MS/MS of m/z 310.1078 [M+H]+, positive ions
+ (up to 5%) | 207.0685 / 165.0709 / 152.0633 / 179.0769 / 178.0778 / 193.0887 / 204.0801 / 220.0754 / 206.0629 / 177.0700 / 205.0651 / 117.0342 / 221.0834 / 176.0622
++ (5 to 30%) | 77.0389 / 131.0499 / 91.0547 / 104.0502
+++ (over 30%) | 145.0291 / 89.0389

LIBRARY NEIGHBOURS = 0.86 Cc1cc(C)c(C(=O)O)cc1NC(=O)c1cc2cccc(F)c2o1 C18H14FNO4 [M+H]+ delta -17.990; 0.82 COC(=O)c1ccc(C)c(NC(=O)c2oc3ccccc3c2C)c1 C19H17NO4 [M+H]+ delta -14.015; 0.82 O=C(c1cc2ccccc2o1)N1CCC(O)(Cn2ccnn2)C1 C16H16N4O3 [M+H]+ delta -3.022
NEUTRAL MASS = 309.1001
FORMULA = C18H15NO4
SMILES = COC(=O)c1ccc(C)c(NC(=O)c2cc3ccccc3o2)c1
INSTRUMENT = Bruker timsTOF Pro 2
COLLISION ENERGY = 60 eV
CCS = 176.4
